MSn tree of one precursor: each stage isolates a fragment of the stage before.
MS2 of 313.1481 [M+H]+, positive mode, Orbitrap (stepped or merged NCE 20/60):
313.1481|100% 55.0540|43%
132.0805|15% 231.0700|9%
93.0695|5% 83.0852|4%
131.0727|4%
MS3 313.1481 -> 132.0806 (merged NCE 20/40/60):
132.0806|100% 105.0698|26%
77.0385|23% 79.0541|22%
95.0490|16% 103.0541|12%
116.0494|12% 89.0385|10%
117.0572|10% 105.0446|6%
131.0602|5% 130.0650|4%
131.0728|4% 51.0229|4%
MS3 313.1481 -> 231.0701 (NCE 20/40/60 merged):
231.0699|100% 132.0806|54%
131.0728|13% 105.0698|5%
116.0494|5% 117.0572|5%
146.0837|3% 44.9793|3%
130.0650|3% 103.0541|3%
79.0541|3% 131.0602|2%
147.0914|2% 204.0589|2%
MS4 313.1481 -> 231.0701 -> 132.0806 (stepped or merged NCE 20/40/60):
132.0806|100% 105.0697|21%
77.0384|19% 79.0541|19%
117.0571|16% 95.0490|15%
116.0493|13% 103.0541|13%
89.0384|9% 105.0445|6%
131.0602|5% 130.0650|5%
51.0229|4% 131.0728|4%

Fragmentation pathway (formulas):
C17H21N4S+ -(C6H10)-> C11H11N4S+
1. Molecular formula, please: C17H20N4S
2. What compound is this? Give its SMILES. C1CCC(c2nn3c(-c4cc(C)cc(C)c4)nnc3s2)CC1
3. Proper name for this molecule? 6-cyclohexyl-3-(3,5-dimethylphenyl)[1,2,4]triazolo[3,4-b][1,3,4]thiadiazole
